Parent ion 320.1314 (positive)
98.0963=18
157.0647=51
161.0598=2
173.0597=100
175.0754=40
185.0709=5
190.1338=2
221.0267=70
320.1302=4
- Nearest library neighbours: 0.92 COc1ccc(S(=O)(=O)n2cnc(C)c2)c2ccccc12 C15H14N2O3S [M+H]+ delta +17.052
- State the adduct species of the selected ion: [M+H]+
- Proposed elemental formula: C17H21NO3S
- Single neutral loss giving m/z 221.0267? C6H13N
- What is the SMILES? C1CCN(S(=O)(=O)c2ccc(OC)c3ccccc23)CC1C
- Name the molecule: methyl 4-[(3-methyl-1-piperidinyl)sulfonyl]-1-naphthyl ether
- Instrument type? Orbitrap ID-X
- Energy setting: 30% (normalized)
